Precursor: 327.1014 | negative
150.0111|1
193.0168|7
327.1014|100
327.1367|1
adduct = [M-H]-
formula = C17H17ClN4O
precursor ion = C17H16ClN4O-
smiles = O=C(c1cc2cc(Cl)ccc2[nH]1)N1CCCCC1c1ncc[nH]1
instrument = Orbitrap ID-X
collision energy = 20% (normalized)
